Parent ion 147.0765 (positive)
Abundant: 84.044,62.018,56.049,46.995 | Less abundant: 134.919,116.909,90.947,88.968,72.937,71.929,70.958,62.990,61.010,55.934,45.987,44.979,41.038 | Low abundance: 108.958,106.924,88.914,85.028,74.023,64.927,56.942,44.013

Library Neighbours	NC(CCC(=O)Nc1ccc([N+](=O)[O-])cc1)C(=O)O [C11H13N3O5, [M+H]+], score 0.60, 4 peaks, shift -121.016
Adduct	[M+H]+
Candidate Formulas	C5H10N2O3 (+0.6 ppm)
Formula	C5H10N2O3
Precursor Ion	C5H11N2O3+
Fragments	84.044 C4H6NO+; 56.049 C3H6N+; 41.038 C3H5+
Class	Carboxylic acids and derivatives / Amino acids, peptides, and analogues
Smiles	NC(=O)CCC(N)C(=O)O
Name	glutamine
Reported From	Caenorhabditis elegans, Homo sapiens, Solanum lycopersicum and others
Instrument	Orbitrap ID-X
Collision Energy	60% (normalized)
